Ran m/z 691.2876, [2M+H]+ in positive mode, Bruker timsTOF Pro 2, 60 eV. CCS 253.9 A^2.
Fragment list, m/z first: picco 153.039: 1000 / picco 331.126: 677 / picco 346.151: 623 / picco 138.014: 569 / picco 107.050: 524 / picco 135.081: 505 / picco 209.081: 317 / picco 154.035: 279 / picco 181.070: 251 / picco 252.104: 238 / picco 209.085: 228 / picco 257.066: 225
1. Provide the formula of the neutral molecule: C19H23NO3S
2. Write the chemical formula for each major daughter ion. 252.104 C13H18NO2S+, 138.014 C7H6OS+, 135.081 C9H11O+
3. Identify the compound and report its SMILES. CN(Cc1ccc(S(C)=O)cc1)C(=O)C(C)(C)c1ccc(O)cc1
4. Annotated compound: 2-(4-hydroxyphenyl)-N-[(4-methanesulfinylphenyl)methyl]-N,2-dimethylpropanamide
